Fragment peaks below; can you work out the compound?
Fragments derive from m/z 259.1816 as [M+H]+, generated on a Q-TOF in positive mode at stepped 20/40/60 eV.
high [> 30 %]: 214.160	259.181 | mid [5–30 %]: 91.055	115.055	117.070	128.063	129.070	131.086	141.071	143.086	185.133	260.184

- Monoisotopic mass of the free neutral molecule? 258.1732
- Any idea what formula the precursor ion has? C16H23N2O+
- Major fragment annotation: 214.160 C15H20N+, 131.086 C10H11+, 128.063 C10H8+
- Which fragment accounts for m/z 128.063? C10H8+
- Which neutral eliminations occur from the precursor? CH3NO (formamide (or NH3 + CO)) to 214.160
- Which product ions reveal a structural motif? 91.055 = benzyl/tropylium
- Proposed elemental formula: C16H22N2O
- Double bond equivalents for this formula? 7
- What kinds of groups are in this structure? amide; tertiary amine; benzene ring; pyrrolidine
- Structure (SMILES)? NC(=O)CN1CCCC1C1CCCc2ccccc21
- Name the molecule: 2-[2-(1,2,3,4-tetrahydronaphthalen-1-yl)pyrrolidin-1-yl]acetamide
